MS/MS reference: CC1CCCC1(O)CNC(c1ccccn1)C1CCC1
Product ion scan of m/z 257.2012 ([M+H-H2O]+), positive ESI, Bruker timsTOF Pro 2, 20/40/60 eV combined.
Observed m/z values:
m/z | Abundance
--- | ---
80.0496 | 3
91.0540 | 3
92.0500 | 6
93.0586 | 2
95.0858 | 2
117.0582 | 59
118.0652 | 45
130.0652 | 22
131.0727 | 16
144.0801 | 19
146.0972 | 100
147.0935 | 2
257.2017 | 48
